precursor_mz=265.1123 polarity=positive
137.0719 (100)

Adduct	[M+H]+
Candidate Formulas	C13H22Cl2O (+1.0 ppm), C12H22ClO2P (+1.6 ppm), C12H16N4OS (+2.0 ppm), C11H20O5S (+7.1 ppm), C8H16N4O6 (-7.4 ppm); 19 CHNOPSFCl formulas within 10 ppm
Formula	C12H16N4OS
Smiles	Cc1nn(C)c(C)c1C(=O)NCCc1nccs1
Instrument	Bruker timsTOF Pro 2
Collision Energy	40 eV
Ccs	159.8
